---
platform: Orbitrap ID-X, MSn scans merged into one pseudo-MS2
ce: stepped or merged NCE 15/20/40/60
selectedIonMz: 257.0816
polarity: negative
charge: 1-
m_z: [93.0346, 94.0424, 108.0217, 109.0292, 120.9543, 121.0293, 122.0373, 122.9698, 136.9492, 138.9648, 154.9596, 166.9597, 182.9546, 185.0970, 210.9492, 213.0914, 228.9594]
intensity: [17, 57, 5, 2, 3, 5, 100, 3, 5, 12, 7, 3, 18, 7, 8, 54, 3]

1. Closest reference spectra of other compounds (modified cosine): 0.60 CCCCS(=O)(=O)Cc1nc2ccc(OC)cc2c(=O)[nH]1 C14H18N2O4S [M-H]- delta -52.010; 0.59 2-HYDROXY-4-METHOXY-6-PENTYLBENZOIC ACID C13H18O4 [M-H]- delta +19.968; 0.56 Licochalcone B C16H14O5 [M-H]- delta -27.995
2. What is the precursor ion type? [M-H]-
3. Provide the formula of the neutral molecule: C15H14O4
4. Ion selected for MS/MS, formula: C15H13O4-
5. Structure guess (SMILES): O=C(O)Cc1ccc(OCc2ccccc2)c(O)c1
